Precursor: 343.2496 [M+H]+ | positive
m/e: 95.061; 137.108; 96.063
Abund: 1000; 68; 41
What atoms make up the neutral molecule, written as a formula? C20H30N4O. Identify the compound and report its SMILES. N(Cc1cn(C(C)C)nc1C)CC1OCCN(C)C1c1ccccc1. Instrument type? Bruker timsTOF Pro 2. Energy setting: 60 eV. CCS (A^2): 189.4.
